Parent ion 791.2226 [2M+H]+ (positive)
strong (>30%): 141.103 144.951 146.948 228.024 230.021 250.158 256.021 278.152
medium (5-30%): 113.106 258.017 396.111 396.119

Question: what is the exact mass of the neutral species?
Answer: 395.1070
Question: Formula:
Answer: C18H22ClN3O3S
Question: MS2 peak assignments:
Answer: 228.024 C10H11ClNOS+, 144.951 C5H2ClOS+, 141.103 C7H13N2O+
Question: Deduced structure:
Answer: O=C(c1ccc(Cl)s1)N1CCC(C(=O)N2CCN(C3CC3)C(=O)C2)CC1
Question: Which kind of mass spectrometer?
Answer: Bruker timsTOF Pro 2
Question: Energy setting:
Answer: 60 eV
Question: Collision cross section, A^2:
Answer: 270.8
